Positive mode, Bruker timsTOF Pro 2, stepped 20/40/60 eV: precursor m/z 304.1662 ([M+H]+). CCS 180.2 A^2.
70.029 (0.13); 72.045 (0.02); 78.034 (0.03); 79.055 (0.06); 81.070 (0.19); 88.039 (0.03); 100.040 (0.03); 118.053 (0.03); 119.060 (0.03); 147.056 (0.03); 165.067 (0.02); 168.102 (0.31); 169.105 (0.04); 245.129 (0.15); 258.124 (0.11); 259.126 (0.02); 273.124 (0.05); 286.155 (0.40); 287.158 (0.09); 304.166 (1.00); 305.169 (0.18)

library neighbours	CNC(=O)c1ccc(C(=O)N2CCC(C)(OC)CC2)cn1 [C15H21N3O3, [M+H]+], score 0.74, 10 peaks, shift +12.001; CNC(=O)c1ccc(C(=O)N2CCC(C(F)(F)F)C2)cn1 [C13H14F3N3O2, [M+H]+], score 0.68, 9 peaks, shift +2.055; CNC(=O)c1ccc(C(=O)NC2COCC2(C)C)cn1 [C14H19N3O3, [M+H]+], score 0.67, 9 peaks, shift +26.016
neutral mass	303.1583
formula	C16H21N3O3
precursor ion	C16H22N3O3+
fragments	286.155 C16H20N3O2+, 168.102 C9H14NO2+, 81.070 C6H9+
neutral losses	H2O (water) to 286.155
smiles	N(C)C(=O)c1ccc(C(=O)N2CCOC(C3CCC3)C2)cn1
name	5-(2-cyclobutylmorpholine-4-carbonyl)-N-methylpyridine-2-carboxamide
